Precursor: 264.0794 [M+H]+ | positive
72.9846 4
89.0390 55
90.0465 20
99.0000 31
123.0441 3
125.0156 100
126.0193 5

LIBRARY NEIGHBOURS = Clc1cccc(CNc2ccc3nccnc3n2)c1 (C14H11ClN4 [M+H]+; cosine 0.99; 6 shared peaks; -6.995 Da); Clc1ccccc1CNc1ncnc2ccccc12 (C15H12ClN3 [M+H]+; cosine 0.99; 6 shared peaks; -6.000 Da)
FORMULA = C14H14ClNO2
SMILES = Cc1cc(C)c(C(=O)NCc2ccc(Cl)cc2)o1
INSTRUMENT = Bruker timsTOF Pro 2
COLLISION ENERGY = 60 eV
CCS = 162.5
